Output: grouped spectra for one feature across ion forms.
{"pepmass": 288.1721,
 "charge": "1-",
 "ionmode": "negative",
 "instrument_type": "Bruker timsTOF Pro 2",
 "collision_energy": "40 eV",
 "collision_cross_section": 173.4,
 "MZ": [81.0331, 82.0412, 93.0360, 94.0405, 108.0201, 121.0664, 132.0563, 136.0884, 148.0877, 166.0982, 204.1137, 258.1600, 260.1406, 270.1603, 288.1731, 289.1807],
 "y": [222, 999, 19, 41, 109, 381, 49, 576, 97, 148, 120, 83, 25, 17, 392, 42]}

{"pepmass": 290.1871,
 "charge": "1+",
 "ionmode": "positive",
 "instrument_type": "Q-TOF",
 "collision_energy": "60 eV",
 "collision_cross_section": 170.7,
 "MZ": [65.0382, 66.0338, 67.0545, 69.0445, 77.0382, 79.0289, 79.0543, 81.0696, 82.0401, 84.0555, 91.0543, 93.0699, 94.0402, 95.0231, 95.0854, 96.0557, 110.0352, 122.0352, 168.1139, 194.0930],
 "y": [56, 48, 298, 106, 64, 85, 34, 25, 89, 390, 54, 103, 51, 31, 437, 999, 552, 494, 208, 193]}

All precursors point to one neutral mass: 289.1794 from 288.1721 as [M-H]-; 289.1798 from 290.1871 as [M+H]+.
Which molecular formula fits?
C16H23N3O2
Assigned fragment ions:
from the [M+H]+ precursor, 122.0352 C5H4N3O+, 110.0352 C4H4N3O+, 96.0557 C4H6N3+, 95.0854 C7H11+, 84.0555 C3H6N3+
Best-matching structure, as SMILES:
O=C(CC1=CCCCC1)Nc1ccnn1CC1CCOC1
Putative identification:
2-(cyclohex-1-en-1-yl)-N-{1-[(oxolan-3-yl)methyl]-1H-pyrazol-5-yl}acetamide
